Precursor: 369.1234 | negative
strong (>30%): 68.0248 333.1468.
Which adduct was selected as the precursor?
[M+Cl]-
Which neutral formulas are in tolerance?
C18H18N6O (-0.6 ppm), C9H24ClFN6O4 (+2.5 ppm), C17H31ClS2 (-4.7 ppm); 24 CHNOPSFCl formulas within 5 ppm
Proposed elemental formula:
C18H18N6O
What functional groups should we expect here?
amide; benzene ring; pyrimidine
Which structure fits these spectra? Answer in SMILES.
C1(c2nc(C)ncc2C(=O)Nc2ccc(Cn3cncn3)cc2)CC1
Instrument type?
Orbitrap ID-X
Which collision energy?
stepped or merged NCE 15/20/60
